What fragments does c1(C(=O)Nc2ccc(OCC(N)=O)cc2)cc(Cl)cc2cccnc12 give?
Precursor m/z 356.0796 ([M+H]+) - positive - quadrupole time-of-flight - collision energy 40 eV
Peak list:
127.042 2 C9H5N+
162.011 23 C9H5ClN+
190.006 100 C10H5ClNO+
252.045 3
280.040 7 C16H9ClN2O+
281.047 8 C16H10ClN2O+
338.069 13 C18H13ClN3O2+
Collision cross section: 190.0
